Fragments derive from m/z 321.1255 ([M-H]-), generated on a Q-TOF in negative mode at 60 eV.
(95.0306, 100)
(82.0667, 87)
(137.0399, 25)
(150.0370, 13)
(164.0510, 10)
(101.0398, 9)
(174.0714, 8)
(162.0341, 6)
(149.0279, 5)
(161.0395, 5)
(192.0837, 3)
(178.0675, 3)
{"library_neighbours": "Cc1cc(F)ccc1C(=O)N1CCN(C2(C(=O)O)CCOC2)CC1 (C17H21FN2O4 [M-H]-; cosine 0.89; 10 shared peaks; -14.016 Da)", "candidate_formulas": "C16H19FN2O4 (-0.3 ppm), C19H18F4 (-5.2 ppm), C12H23FN4OS2 (+9.5 ppm); 47 CHNOPSFCl formulas within 10 ppm", "formula": "C16H19FN2O4", "precursor_ion": "C16H18FN2O4-", "smiles": "O=C(c1ccc(F)cc1)N1CCN(C2(C(=O)O)CCOC2)CC1"}
